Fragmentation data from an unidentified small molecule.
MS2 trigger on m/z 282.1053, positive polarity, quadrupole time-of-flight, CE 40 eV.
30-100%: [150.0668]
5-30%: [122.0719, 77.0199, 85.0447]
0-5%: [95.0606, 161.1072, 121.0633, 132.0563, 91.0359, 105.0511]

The [M+H]+ assignment implies a neutral mass of 282.1053 - 1.0073 = 281.0980 Da.
The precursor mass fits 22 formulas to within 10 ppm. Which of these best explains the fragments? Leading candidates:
C13H13F2N3O2 +1.6 ppm, 100%
C10H14F3N3O3 -2.5 ppm, 98%
C11H18F2NO3P -4.3 ppm, 100%
Candidate C13H13F2N3O2 preferred (+1.6 ppm, RDBE 8); candidates such as C11H18F2NO3P achieve the same coverage only with more heteroatom kinds.
Main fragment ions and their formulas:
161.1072 C10H13N2+, loss of C3HF2NO2
95.0606 C5H7N2+, loss of C8H7F2NO2
85.0447 C5H6F+, loss of C8H8FN3O2
77.0199 C3H3F2+, loss of C10H11N3O2
Formula C13H13F2N3O2 - structure O=C1CN(C(=O)CC2CC(F)(F)C2)c2ccncc2N1.
